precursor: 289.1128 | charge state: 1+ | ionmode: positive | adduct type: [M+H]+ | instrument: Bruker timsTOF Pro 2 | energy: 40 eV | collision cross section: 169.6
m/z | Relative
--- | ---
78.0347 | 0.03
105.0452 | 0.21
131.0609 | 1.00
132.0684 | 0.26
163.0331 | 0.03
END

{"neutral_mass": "288.1045", "formula": "C14H16N4OS", "fragments": "163.0331 C8H7N2S+, 132.0684 C8H8N2+, 131.0609 C8H7N2+, 105.0452 C6H5N2+", "groups": "thioether; pyridine; imidazole", "smiles": "CC(C)(C)c1nnc(SCc2cn3ccccc3n2)o1", "name": "2-tert-butyl-5-[({imidazo[1,2-a]pyridin-2-yl}methyl)sulfanyl]-1,3,4-oxadiazole"}
